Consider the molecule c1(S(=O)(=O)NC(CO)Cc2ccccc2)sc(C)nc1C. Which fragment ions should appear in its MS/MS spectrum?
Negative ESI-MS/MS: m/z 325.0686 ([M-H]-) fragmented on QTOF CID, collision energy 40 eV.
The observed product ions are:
    m/z 63.9629, intensity 9, id O2S-
    m/z 64.9710, intensity 5, id HO2S-
    m/z 70.9959, intensity 26
    m/z 77.9656, intensity 43, id NO2S-
    m/z 112.0227, intensity 100, id C5H6NS-
    m/z 118.0672, intensity 6, id C8H8N-
    m/z 119.9758, intensity 5, id C2H2NO3S-
    m/z 175.9841, intensity 14, id C5H6NO2S2-
    m/z 190.9950, intensity 81, id C5H7N2O2S2-
    m/z 233.0046, intensity 4, id C7H9N2O3S2-
Collision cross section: 171.5
